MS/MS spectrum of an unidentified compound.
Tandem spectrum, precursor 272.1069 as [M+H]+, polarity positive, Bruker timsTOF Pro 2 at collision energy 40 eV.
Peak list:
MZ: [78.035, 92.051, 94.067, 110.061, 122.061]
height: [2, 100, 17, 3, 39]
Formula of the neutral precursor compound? C11H17N3O3S
Give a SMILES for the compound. COc1ncccc1CN1CCC(S(N)(=O)=O)C1
